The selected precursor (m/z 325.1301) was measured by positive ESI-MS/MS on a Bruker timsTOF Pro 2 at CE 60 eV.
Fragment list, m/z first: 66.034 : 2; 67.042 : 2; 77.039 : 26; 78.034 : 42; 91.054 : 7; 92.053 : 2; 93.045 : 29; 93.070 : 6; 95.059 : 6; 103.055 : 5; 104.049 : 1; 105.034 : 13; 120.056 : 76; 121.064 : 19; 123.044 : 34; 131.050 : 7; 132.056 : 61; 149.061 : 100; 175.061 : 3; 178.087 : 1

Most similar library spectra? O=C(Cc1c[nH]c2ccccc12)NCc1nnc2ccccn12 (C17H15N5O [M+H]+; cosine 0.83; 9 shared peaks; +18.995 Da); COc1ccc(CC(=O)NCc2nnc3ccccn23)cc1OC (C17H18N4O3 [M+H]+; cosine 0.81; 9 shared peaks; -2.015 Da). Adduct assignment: [M+H]+. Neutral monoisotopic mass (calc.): 324.1222. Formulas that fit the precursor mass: C17H16N4O3 (+1.8 ppm), C15H13FN8 (-5.9 ppm), C12H22FN2O5P (-6.8 ppm); 49 CHNOPSFCl formulas within 10 ppm. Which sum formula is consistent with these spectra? C17H16N4O3. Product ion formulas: 149.061 C9H9O2+, 132.056 C7H6N3+, 123.044 C7H7O2+, 120.056 C6H6N3+, 77.039 C6H5+. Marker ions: 91.054 = benzyl/tropylium, 77.039 = phenyl. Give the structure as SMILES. O=C(Cc1ccc2c(c1)OCCO2)NCc1nnc2ccccn12.
